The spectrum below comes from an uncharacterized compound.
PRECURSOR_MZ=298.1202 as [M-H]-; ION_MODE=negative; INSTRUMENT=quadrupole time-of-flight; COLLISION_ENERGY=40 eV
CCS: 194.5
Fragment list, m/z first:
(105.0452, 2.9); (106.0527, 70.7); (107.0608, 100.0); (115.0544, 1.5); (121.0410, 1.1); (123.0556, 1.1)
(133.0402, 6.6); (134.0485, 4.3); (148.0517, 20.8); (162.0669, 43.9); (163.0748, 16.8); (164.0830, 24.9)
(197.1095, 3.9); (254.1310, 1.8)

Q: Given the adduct [M-H]-, what is the neutral mass? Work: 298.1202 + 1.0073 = 299.1275 Da.
Only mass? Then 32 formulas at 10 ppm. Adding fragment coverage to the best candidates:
C16H17N3O3 +1.6 ppm, 100%
C13H18FN3O4 -2.2 ppm, 100%
C10H18N7O2P +5.1 ppm, 100%
C9H14FN9O2 +6.8 ppm, 100%
Result: C16H17N3O3 (+1.6 ppm, RDBE 10). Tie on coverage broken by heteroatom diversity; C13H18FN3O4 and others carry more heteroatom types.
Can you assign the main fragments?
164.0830 C8H10N3O-, loss of C8H6O2
162.0669 C8H8N3O-, loss of C8H8O2
148.0517 C7H6N3O-, loss of C9H10O2
133.0402 C7H5N2O-, loss of C9H11NO2
107.0608 C6H7N2-, loss of C10H9NO3
Match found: C16H17N3O3 / Cc1ncc(C(=O)N(C)Cc2ccc(C(=O)O)cc2)c(C)n1
